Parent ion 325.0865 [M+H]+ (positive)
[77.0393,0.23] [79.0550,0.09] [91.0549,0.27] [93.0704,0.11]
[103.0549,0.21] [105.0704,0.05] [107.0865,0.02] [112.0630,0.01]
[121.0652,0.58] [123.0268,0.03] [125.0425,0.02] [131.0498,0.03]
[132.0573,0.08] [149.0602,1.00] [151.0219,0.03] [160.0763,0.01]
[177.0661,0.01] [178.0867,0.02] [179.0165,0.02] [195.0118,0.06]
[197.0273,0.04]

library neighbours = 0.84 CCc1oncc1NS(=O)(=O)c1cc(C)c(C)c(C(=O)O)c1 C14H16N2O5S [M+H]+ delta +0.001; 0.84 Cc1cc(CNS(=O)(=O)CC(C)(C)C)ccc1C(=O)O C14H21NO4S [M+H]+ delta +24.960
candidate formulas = C14H16N2O5S (+3.8 ppm), C17H12F4O2 (+5.8 ppm), C7H19ClF2N6S2 (+7.1 ppm), C13H15F3O6 (-8.8 ppm); 86 CHNOPSFCl formulas within 10 ppm
formula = C14H16N2O5S
groups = carboxylic acid, sulfonamide, benzene ring
smiles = c1c(C(=O)O)cc(C)c(C)c1S(=O)(=O)Nc1cnoc1CC
name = 3-[(5-ethyl-1,2-oxazol-4-yl)sulfamoyl]-4,5-dimethylbenzoic acid
instrument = Bruker timsTOF Pro 2
collision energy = 40 eV
ccs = 174.9
